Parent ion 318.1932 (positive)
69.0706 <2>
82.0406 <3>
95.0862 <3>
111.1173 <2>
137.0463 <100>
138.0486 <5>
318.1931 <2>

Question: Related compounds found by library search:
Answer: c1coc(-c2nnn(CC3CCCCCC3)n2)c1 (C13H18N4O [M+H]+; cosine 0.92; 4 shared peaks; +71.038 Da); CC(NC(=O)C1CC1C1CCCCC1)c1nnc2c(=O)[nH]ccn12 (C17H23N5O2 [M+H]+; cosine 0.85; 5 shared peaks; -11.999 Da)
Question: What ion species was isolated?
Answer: [M+H]+
Question: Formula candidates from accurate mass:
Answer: C13H24FN5O3 (-1.2 ppm), C16H23N5O2 (+2.4 ppm), C14H28N3O3P (-2.9 ppm), C13H27N5O2S (-8.3 ppm); 15 CHNOPSFCl formulas within 10 ppm
Question: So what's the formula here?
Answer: C16H23N5O2
Question: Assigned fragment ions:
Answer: 137.0463 C5H5N4O+
Question: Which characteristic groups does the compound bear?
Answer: amide
Question: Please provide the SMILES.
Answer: CC(NC(=O)CC1CCCCC1C)c1nnc2c(=O)[nH]ccn12
Question: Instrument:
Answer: Bruker timsTOF Pro 2
Question: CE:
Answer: 40 eV
Question: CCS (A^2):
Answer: 182.9
